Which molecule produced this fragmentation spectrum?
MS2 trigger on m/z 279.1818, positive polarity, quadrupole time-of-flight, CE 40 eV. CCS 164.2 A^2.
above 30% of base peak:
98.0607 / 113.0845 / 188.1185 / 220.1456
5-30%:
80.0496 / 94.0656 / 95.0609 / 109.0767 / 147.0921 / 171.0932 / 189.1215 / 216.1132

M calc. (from [M+H]+): 279.1818 - 1.0073 = 278.1745 Da
Only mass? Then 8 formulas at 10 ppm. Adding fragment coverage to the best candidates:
C14H22N4O2 +0.9 ppm, 91%
C11H23FN4O3 -3.2 ppm, 56%
C12H27N2O3P -5.1 ppm, 74%
C12H21F3N4 +9.7 ppm, 58%
Note: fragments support C14H22N4O2 best. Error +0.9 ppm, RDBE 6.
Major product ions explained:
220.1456 C12H18N3O+, loss of C2H5NO
216.1132 C12H14N3O+, loss of C2H9NO
188.1185 C11H14N3+, loss of C3H9NO2
147.0921 C9H11N2+, loss of C5H12N2O2
109.0767 C6H9N2+, loss of C8H14N2O2
98.0607 C5H8NO+, loss of C9H15N3O
95.0609 C5H7N2+, loss of C9H16N2O2
94.0656 C6H8N+, loss of C8H15N3O2
80.0496 C5H6N+, loss of C9H17N3O2
Suggested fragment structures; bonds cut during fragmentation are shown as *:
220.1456 *C1(COC)CCCN1Cc1ncc(C)cn1
216.1132 *CC1(C(*)=O)CCCN1Cc1ncc(C)cn1
188.1185 *CC1(*)CCCN1Cc1ncc(C)cn1
109.0767 *Cc1ncc(C)cn1
Matched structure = 2-(methoxymethyl)-N-methyl-1-[(5-methylpyrimidin-2-yl)methyl]pyrrolidine-2-carboxamide, C14H22N4O2, CNC(=O)C1(COC)CCCN1Cc1ncc(C)cn1
